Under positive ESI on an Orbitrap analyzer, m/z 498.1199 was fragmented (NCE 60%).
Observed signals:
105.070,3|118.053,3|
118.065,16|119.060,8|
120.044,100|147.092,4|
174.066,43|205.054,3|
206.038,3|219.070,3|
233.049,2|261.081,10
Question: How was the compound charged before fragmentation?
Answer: [M+H]+
Question: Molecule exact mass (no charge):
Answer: 497.1126
Question: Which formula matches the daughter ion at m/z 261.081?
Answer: C12H13N4OS+
Question: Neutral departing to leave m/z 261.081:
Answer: C10H11N3S2
Question: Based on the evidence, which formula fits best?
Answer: C22H23N7OS3
Question: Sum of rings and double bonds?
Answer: 15
Question: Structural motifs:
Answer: amide, aniline nitrogen, thioether, benzene ring
Question: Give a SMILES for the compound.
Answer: CCn1c(SCC(=O)Nc2nnc(SCc3cccc(C)c3)s2)nnc1-c1ccc(N)cc1
